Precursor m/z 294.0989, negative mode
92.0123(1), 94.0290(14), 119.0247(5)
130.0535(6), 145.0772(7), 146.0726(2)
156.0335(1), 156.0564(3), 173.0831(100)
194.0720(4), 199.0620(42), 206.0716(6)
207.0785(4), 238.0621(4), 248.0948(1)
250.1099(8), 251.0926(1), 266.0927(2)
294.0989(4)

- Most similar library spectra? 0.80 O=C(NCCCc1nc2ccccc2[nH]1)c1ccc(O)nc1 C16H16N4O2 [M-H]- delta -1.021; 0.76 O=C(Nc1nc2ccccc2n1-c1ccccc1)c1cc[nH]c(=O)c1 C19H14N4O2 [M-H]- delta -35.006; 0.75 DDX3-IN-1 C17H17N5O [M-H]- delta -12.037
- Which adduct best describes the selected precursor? [M-H]-
- Formula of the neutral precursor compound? C15H13N5O2
- Any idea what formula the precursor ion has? C15H12N5O2-
- Substructure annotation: amide; benzene ring; pyridine
- Best-matching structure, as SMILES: Cc1nc(-c2cccc(NC(=O)c3cccnc3O)c2)n[nH]1
- What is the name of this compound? 2-hydroxy-N-[3-(5-methyl-1H-1,2,4-triazol-3-yl)phenyl]pyridine-3-carboxamide
- Which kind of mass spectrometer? Bruker timsTOF Pro 2
- Collision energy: 40 eV
- Collision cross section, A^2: 182.6
